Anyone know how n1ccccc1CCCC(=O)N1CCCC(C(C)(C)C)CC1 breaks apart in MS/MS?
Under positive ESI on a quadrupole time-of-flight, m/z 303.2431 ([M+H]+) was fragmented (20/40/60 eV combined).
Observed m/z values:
strong (>30%): 303.2438 148.0766 120.0811
medium (5-30%): 92.0499
weak (<5%): 156.1754 106.0656
